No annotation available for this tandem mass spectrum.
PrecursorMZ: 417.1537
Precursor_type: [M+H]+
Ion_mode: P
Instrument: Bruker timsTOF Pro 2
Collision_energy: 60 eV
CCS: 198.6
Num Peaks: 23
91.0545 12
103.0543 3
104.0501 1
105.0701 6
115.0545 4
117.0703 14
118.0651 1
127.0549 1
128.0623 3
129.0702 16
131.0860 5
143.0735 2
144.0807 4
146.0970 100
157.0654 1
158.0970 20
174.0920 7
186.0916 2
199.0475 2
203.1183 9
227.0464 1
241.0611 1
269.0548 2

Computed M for [M+H]+: 417.1537 - 1.0073 = 416.1464
178 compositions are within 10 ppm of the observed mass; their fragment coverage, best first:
C22H23F2N2O2P -0.2 ppm, 100%
C14H19F3N10S -0.7 ppm, 100%
C21H19F3N4O2 +1.0 ppm, 100%
C16H17FN10O3 -1.2 ppm, 100%
C19H16N10O2 +1.6 ppm, 100%
Tie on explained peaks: C21H19F3N4O2 vs C19H16N10O2. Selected C21H19F3N4O2 at +1.0 ppm, RDBE 13.
Peak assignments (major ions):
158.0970 C11H12N+, loss of C10H8F3N3O2
146.0970 C10H12N+, loss of C11H8F3N3O2
129.0702 C10H9+, loss of C11H11F3N4O2
117.0703 C9H9+, loss of C12H11F3N4O2
91.0545 C7H7+, loss of C14H13F3N4O2
Fragment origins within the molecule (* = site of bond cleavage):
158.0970 *CN1CCC(*)(c2ccccc2)C1
146.0970 *N1CCC(*)(c2ccccc2)C1
Compound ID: 3-phenyl-1-({3-[3-(trifluoromethyl)phenyl]-1,2,4-oxadiazol-5-yl}methyl)pyrrolidine-3-carboxamide; molecular formula C21H19F3N4O2; SMILES NC(=O)C1(c2ccccc2)CCN(Cc2nc(-c3cccc(C(F)(F)F)c3)no2)C1
